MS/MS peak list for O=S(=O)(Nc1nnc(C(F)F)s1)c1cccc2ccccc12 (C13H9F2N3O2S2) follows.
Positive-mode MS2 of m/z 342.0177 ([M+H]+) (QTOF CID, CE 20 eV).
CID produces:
BEGIN PEAKS
(127.055,89) C10H7+
(143.050,11)
(155.061,10)
(191.017,100) C10H7O2S+
(193.013,5)
(342.018,34) C13H10F2N3O2S2+
END PEAKS
